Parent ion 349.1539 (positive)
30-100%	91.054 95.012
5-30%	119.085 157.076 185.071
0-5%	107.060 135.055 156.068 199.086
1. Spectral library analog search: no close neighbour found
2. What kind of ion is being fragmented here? [M+H]+
3. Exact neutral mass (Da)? 348.1474
4. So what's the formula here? C21H20N2O3
5. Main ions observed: 185.071 C11H9N2O+; 157.076 C10H9N2+; 119.085 C9H11+; 95.012 C5H3O2+; 91.054 C7H7+
6. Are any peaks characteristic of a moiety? 91.054 = benzyl/tropylium
7. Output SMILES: N(C(=O)c1ccco1)c1ccccc1NC(=O)C(CC)c1ccccc1
8. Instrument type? Orbitrap ID-X
9. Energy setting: NCE 60%
